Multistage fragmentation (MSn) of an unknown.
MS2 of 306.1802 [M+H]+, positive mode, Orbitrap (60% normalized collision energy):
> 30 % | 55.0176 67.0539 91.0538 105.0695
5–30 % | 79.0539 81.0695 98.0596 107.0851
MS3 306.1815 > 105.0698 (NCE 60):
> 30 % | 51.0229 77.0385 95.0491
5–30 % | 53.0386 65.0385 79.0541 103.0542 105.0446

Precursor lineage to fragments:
C16H24N3O3+ -(C8H15N3O3)-> C8H9+
Formula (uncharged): C16H23N3O3
Which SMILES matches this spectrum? C1CCCC(C2CC2C(=O)NCCn2ccc(=O)[nH]c2=O)C1
